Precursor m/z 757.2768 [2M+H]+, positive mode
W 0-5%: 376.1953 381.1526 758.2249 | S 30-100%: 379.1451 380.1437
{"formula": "C17H19FN4O5", "rdbe": "10", "instrument": "Bruker timsTOF Pro 2", "collision_energy": "20 eV", "ccs": "248.3"}
